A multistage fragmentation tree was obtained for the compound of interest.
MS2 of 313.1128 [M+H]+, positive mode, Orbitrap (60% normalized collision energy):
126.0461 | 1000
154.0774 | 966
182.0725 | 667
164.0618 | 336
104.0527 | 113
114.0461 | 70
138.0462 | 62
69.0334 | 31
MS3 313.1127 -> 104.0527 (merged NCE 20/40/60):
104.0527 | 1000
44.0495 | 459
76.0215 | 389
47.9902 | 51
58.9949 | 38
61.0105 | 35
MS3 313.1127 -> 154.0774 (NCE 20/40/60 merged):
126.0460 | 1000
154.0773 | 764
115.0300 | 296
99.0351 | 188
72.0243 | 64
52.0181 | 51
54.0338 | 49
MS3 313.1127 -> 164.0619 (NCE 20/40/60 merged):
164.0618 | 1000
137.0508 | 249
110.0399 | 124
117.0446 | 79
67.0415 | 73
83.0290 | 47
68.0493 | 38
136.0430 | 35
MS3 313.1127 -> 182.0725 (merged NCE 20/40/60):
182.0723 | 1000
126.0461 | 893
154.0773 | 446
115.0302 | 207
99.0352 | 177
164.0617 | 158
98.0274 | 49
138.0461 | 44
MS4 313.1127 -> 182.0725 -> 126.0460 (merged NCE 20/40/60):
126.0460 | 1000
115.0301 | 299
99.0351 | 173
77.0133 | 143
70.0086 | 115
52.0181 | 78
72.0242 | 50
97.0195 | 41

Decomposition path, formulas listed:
C13H18FN4O2S+ -(C9H8FN3O2)-> C4H10NS+
C13H18FN4O2S+ -(C6H9NO2S)-> C7H9FN3+
C13H18FN4O2S+ -(C5H11NO2S)-> C8H7FN3+
C13H18FN4O2S+ -(C5H9NOS)-> C8H9FN3O+ -(C3H4O)-> C5H5FN3+
formula: C13H17FN4O2S
smiles: O=C(C1CN(c2ncc(F)cn2)CCO1)N1CCSCC1
